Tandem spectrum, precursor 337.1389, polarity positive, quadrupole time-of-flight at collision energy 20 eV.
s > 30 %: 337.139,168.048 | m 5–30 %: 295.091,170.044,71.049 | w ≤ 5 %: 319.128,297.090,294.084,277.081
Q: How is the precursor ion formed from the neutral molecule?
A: [M+H]+
Q: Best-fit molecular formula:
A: C17H21FN2O2S
Q: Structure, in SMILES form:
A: CC(C)Oc1ccc(F)cc1NCc1csc(C2CCCO2)n1
